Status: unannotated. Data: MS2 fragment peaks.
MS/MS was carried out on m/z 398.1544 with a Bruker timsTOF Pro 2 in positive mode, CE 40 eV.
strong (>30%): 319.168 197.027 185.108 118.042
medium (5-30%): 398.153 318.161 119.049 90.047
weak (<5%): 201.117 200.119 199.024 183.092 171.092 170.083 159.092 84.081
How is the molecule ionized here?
[M+H]+
What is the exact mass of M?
397.1460
Fragment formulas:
319.168 C20H21N3O+; 197.027 C9H9O3S+; 185.108 C12H13N2+; 119.049 C8H7O+; 90.047 C7H6+
The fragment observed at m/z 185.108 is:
C12H13N2+
Best-fit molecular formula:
C21H23N3O3S
What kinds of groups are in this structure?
amide; benzene ring; piperidine; imidazole
In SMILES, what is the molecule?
CS(=O)(=O)Cc1cccc(C(=O)N2CCCC(c3nc4ccccc4[nH]3)C2)c1
